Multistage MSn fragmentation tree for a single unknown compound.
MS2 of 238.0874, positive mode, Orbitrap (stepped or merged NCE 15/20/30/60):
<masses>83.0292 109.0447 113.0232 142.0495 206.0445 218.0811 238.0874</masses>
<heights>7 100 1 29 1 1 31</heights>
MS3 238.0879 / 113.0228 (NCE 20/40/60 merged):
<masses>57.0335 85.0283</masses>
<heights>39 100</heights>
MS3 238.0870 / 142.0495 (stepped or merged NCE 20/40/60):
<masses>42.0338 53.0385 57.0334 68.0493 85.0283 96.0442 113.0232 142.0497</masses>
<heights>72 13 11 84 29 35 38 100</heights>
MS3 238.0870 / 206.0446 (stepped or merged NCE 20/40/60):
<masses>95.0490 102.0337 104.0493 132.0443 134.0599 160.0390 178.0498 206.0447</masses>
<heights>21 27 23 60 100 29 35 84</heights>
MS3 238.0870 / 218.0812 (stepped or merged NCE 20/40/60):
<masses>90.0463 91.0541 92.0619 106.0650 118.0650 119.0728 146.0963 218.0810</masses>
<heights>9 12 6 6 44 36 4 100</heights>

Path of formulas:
C12H13FNO3+, minus C7H8FN gives C5H5O3+
C12H13FNO3+, minus C6H5F gives C6H8NO3+
C12H13FNO3+, minus FH gives C12H12NO3+
adduct: [M+H]+
formula: C12H12FNO3
smiles: O=C(O)C1CC(=O)N(Cc2ccccc2F)C1
